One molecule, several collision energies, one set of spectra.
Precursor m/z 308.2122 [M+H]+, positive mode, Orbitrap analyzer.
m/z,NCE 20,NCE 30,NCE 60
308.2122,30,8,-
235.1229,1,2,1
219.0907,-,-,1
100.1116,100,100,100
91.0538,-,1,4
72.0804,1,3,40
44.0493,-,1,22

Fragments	100.1116 C6H14N+; 72.0804 C4H10N+; 44.0493 C2H6N+
Formula	C20H25N3
Name	RL4C6UA9R2
Smiles	c1ccccc1Cc1nc2ccccc2n1CCN(CC)CC
